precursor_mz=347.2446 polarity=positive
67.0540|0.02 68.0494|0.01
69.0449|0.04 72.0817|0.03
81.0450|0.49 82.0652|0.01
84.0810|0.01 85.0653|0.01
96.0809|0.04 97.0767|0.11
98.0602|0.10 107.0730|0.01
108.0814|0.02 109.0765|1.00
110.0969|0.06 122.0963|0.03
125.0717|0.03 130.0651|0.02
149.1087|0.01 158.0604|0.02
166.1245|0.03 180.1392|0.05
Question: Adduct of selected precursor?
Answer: [M+H]+
Question: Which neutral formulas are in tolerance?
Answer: C19H30N4O2 (+1.3 ppm), C14H30F4N4O (+5.1 ppm), C19H35FO2S (+9.1 ppm); 17 CHNOPSFCl formulas within 10 ppm
Question: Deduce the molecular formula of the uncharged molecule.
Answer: C19H30N4O2
Question: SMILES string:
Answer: CCn1ccnc1CN(C(=O)C1CCCOC1)C1CC12CCNCC2
Question: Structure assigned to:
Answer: N-{6-azaspiro[2.5]octan-1-yl}-N-[(1-ethyl-1H-imidazol-2-yl)methyl]oxane-3-carboxamide
Question: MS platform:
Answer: Bruker timsTOF Pro 2
Question: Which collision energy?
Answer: 60 eV
Question: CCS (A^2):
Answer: 184.3
